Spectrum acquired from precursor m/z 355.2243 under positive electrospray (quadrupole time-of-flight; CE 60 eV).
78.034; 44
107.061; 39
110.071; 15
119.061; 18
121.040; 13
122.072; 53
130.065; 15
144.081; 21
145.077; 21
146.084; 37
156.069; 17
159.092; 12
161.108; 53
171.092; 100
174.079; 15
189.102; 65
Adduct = [M+H]+
Neutral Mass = 354.2168
Candidate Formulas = C19H26N6O (+0.6 ppm), C15H31FN2O6 (+1.2 ppm), C19H34N2S2 (+1.9 ppm), C16H32F2N2O2S (+5.0 ppm), C16H30N6OS (-8.9 ppm); 36 CHNOPSFCl formulas within 10 ppm
Formula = C19H26N6O
Precursor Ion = C19H27N6O+
Fragments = 189.102 C11H13N2O+; 171.092 C11H11N2+; 161.108 C10H13N2+; 146.084 C9H10N2+; 144.081 C10H10N+; 122.072 C6H8N3+; 107.061 C6H7N2+; 78.034 C5H4N+
Groups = amide, pyridine, pyrrolidine
Smiles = c1ccc(N2CC(C)C(C(=O)NCc3nnc(C4CCC4)n3C)C2)nc1
